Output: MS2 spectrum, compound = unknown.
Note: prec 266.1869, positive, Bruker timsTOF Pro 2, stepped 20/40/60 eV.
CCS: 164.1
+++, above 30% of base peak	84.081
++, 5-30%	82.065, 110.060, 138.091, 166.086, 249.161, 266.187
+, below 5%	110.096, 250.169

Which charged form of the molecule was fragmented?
[M+H]+
Empirical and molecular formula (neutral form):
C14H23N3O2
Which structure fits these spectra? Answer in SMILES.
CCc1noc(CC)c1CC(=O)N1CCCC(N)C1
